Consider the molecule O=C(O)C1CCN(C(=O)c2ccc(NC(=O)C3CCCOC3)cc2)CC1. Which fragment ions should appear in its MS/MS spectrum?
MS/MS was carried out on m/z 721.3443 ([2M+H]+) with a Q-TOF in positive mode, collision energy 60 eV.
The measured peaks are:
# over 30%
232.0974 361.1764
# 5 to 30%
120.0447 249.1244
